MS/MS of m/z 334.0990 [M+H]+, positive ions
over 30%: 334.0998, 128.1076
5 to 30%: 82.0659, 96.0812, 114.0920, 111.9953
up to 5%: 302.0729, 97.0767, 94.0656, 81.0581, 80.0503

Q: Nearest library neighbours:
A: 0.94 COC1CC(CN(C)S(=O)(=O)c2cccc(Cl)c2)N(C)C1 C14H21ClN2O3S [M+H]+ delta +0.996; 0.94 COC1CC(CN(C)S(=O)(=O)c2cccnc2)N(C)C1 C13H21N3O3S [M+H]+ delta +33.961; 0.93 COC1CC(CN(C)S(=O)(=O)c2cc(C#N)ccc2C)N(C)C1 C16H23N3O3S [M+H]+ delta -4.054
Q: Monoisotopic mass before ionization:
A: 333.0914
Q: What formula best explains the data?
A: C13H20ClN3O3S
Q: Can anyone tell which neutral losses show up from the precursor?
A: CH4O (methanol) to 302.0729
Q: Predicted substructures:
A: methoxy; tertiary amine; sulfonamide; pyridine; pyrrolidine; aryl chloride
Q: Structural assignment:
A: COC1CC(CN(C)S(=O)(=O)c2cncc(Cl)c2)N(C)C1
Q: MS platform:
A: Bruker timsTOF Pro 2
Q: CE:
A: 20/40/60 eV combined
Q: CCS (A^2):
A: 171.5
